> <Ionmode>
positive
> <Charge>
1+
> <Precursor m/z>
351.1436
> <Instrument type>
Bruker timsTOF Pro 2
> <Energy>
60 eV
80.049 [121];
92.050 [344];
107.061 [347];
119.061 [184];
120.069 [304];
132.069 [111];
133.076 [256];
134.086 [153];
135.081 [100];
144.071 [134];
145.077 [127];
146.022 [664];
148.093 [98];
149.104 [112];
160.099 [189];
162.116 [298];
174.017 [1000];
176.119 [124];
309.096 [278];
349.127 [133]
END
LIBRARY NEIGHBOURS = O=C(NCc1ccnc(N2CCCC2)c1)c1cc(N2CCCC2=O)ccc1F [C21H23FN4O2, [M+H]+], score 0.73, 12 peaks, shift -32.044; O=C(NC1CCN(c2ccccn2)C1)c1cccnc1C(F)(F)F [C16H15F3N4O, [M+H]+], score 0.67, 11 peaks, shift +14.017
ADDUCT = [M+H]+
NEUTRAL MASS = 350.1354
FORMULA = C17H17F3N4O
RDBE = 10
SMILES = O=C(NCc1ccnc(N2CCCC2)c1)c1ccc(C(F)(F)F)nc1
